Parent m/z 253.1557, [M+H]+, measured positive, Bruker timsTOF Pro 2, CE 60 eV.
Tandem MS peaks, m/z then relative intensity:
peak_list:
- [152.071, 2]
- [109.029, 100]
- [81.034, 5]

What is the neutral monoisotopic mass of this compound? 252.1474. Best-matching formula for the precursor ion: C13H21N2O3+. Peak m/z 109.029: C6H5O2+. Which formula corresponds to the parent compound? C13H20N2O3. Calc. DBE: 5. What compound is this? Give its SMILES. Cc1ccoc1C(=O)NCCN1CCOCC1C.
